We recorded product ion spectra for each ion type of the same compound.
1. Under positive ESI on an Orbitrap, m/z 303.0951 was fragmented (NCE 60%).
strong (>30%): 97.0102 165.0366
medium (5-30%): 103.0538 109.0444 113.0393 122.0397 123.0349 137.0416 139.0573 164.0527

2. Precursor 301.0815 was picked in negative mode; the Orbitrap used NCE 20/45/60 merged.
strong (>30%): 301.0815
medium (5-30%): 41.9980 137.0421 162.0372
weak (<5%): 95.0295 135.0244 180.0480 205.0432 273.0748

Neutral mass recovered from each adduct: 302.0878 from 303.0951 as [M+H]+; 302.0888 from 301.0815 as [M-H]-.
1. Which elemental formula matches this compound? C16H15FN2OS
2. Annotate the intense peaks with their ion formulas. from the [M-H]- precursor, 205.0432 C10H9N2OS-; 162.0372 C9H8NS-; 137.0421 C8H9S-; 95.0295 C6H4F-; 41.9980 CNO-
3. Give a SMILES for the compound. C(=O)(NN=Cc1cccc(F)c1)c1csc2c1CCCC2
